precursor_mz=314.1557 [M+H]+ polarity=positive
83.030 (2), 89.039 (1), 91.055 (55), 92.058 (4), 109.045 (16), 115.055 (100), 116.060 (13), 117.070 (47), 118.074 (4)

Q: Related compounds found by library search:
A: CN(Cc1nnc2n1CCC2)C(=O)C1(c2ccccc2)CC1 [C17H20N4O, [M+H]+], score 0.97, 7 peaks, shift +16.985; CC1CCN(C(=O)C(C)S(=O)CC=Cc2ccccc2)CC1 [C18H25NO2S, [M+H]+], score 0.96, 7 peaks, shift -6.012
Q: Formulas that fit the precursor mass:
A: C19H20FNO2 (+2.0 ppm), C12H25F2N3S2 (+8.4 ppm), C13H25ClFNO4 (+9.0 ppm); 30 CHNOPSFCl formulas within 10 ppm
Q: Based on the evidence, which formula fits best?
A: C19H20FNO2
Q: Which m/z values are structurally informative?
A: 109.045 = fluorobenzyl, 91.055 = benzyl/tropylium
Q: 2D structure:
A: O=C(NC(CO)Cc1ccc(F)cc1)C1(c2ccccc2)CC1
Q: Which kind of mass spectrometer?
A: Bruker timsTOF Pro 2
Q: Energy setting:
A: 60 eV
Q: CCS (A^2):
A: 169.6
